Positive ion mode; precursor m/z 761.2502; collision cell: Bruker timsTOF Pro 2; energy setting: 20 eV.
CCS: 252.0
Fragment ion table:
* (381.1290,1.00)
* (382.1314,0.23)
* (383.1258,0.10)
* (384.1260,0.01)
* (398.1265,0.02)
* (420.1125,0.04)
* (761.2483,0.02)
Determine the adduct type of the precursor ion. [2M+H]+
Proposed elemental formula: C18H21FN2O4S
